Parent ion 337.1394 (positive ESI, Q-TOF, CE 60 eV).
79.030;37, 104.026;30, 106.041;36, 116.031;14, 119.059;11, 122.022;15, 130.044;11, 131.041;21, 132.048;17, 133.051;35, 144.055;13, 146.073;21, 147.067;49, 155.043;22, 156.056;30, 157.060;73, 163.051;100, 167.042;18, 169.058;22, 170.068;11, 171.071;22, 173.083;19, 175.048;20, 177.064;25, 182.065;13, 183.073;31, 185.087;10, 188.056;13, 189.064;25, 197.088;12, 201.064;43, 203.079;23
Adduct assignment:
[M+H]+
Formulas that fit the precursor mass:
C15H15F3N6 (+3.3 ppm), C9H17F5N6O2 (-3.5 ppm), C20H20N2OS (+7.4 ppm), C10H24ClF2N4O2P (+8.3 ppm); 63 CHNOPSFCl formulas within 10 ppm
Formula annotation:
C15H15F3N6
Molecular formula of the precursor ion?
C15H16F3N6+
Candidate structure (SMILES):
c1cnc(N2CCCC(c3nc(C(F)(F)F)cn3C)C2)c(C#N)n1
Which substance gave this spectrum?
3-{3-[1-methyl-4-(trifluoromethyl)-1H-imidazol-2-yl]piperidin-1-yl}pyrazine-2-carbonitrile
